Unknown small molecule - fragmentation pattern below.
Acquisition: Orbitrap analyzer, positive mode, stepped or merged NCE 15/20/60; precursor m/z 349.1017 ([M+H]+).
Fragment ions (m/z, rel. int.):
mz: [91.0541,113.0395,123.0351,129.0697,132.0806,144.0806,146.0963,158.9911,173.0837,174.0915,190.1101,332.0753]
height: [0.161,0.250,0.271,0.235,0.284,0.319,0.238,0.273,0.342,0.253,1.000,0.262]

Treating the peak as [M+H]+ leaves a neutral of 349.1017 - 1.0073 = 348.0944 Da.
53 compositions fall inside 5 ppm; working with C17H17FN2O3S (+0.1 ppm; RDBE 10).
How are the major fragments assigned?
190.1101 C11H14N2O+, loss of C6H4FO2S
173.0837 C11H11NO+, loss of C6H7FNO2S
158.9911 C6H4FO2S+, loss of C11H14N2O
144.0806 C10H10N+, loss of C7H8FNO3S
132.0806 C9H10N+, loss of C8H8FNO3S
Suggested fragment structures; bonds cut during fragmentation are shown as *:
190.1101 *NC1CCC(=O)NC1c1ccccc1
173.0837 *C1CCC(=O)NC1c1ccccc1
158.9911 *S(=O)(=O)c1ccc(F)cc1
Annotation: c1(C2NC(=O)CCC2NS(=O)(=O)c2ccc(F)cc2)ccccc1, C17H17FN2O3S
FYI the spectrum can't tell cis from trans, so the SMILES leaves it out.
